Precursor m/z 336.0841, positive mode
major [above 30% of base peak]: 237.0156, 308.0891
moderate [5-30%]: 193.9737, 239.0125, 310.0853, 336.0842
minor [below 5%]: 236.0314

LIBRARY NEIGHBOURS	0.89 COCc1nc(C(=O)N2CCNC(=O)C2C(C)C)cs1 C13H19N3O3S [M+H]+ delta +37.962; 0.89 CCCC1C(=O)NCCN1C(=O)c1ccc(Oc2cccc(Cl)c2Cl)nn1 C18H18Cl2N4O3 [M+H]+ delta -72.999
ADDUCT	[M+H]+
CANDIDATE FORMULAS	C17H12F3NO3 (-0.3 ppm), C15H17N3O2S2 (+1.8 ppm), C10H9F4N7O2 (+4.3 ppm); 87 CHNOPSFCl formulas within 10 ppm
FORMULA	C15H17N3O2S2
SMILES	CC(C)C1C(=O)NCCN1C(=O)c1csc(-c2cccs2)n1
INSTRUMENT	Bruker timsTOF Pro 2
COLLISION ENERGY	20 eV
CCS	174.3
